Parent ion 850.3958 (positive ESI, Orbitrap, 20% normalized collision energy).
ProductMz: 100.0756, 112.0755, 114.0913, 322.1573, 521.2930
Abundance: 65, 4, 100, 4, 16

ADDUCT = [M+H]+
FORMULA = C46H55N7O7S
SMILES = Cc1nn(C)c(COc2ccc(N3CCN(S(=O)(=O)N(C)C)CC3)cc2)c1-c1cccc2c(CCCOc3cccc4ccccc34)c(C(=O)O)n(CCN3CCOCC3)c12
